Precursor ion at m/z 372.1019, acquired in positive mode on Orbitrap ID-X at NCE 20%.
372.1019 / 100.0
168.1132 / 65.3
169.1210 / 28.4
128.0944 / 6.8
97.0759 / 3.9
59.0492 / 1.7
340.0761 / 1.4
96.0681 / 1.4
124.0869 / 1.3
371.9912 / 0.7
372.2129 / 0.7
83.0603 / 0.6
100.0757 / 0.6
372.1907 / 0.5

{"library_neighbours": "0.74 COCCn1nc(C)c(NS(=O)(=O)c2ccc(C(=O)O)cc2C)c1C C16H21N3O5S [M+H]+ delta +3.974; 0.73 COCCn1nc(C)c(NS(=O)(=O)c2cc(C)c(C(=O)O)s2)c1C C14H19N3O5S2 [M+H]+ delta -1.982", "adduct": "[M+H]+", "formula": "C15H18FN3O5S", "rdbe": "8", "smiles": "COCCn1nc(C)c(NS(=O)(=O)c2ccc(C(=O)O)c(F)c2)c1C"}
